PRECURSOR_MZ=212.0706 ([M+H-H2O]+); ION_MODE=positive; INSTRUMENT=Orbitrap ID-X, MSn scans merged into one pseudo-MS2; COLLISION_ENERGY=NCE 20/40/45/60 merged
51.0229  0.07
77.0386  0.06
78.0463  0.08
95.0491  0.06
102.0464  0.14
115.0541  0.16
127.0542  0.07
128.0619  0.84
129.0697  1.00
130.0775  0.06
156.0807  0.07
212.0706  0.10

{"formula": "C13H11NO3", "diagnostic_ions": "77.0386 = phenyl", "smiles": "Cc1[nH]c(=O)c(C(=O)O)cc1-c1ccccc1"}
